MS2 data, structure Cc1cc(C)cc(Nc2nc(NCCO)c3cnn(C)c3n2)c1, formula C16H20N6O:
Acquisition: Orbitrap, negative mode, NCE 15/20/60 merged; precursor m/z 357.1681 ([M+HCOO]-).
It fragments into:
large, above 30% of base peak: 145.0759 311.1601
medium, 5-30%: 44.9976
